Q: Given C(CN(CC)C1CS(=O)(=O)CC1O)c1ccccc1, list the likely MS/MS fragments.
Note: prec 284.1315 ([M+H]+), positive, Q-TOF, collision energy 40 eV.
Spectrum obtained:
large (> 30 %) | 105.070 [C8H9+]
medium (5–30 %) | 103.055 [C8H7+], 79.055 [C6H7+], 77.039 [C6H5+]
